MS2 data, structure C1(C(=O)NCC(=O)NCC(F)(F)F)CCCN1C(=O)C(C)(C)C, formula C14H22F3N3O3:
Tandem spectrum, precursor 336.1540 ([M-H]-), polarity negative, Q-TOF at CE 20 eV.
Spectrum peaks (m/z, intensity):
95.0255 = 3%; 233.1304 = 4%; 276.1357 = 19%; 296.1417 = 9%; 316.1481 = 100%; 336.1547 = 37%
CCS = 175.4
